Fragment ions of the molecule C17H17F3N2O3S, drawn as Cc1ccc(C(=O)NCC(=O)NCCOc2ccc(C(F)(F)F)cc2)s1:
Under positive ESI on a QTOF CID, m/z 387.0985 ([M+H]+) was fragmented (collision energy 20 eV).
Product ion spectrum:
BEGIN PEAKS
125.006 [59]
127.002 [3]
154.033 [29]
182.028 [100]
184.024 [5]
206.079 [12] [C9H11F3NO+]
225.070 [11] [C10H13N2O2S+]
END PEAKS
